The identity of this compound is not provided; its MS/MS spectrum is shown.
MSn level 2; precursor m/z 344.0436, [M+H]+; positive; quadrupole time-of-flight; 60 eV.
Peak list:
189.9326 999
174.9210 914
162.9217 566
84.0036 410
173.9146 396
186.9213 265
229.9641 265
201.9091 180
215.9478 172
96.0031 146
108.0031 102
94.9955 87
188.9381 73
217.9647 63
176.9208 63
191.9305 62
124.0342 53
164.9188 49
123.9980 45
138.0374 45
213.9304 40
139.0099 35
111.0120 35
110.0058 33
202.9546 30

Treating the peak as [M+H]+ leaves a neutral of 344.0436 - 1.0073 = 343.0363 Da.
The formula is C13H18BrN3OS (+2.7 ppm, RDBE 6).
Reading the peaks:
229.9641 C8H9BrNS+, loss of C5H10N2O
189.9326 C5H5BrNS+, loss of C8H14N2O
186.9213 C6H4BrS+, loss of C7H15N3O
174.9210 C5H4BrS+, loss of C8H15N3O
173.9146 C5H3BrS+, loss of C8H16N3O
162.9217 C4H4BrS+, loss of C9H15N3O
84.0036 C4H4S+, loss of C9H15BrN3O
Substructures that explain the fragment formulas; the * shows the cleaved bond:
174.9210 *C(*)c1cc(Br)cs1
173.9146 *C(*)c1cc(Br)cs1
162.9217 *c1cc(Br)cs1
84.0036 *c1csc(*)c1
Compound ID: 2-(4-bromothiophen-2-yl)-N-(1-cyanobutan-2-yl)-2-(dimethylamino)acetamide; molecular formula C13H18BrN3OS; SMILES CCC(CC#N)NC(=O)C(c1cc(Br)cs1)N(C)C
